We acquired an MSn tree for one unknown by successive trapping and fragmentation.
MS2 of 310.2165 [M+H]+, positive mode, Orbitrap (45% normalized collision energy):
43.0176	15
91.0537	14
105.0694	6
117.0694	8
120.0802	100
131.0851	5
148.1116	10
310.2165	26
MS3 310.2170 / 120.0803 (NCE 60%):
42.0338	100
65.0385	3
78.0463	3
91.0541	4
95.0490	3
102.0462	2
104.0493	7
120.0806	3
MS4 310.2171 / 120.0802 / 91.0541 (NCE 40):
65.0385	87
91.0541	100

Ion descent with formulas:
C21H28NO+, minus C13H18O gives C8H10N+, minus CH3N gives C7H7+
1. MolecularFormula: C21H27NO
2. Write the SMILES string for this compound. CC1C(c2ccccc2)N(C)C(c2ccccc2)C(C)C1(C)O
